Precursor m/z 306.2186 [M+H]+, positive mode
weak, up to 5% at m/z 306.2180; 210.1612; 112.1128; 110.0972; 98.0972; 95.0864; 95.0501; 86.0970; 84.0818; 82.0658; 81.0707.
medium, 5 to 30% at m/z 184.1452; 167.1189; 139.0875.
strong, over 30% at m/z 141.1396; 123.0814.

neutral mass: 305.2103
formula: C17H27N3O2
smiles: Cc1cc(C(C)NC(=O)N2CCCN(C3CC3)CC2)c(C)o1
instrument: Bruker timsTOF Pro 2
collision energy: 20/40/60 eV combined
ccs: 170.1
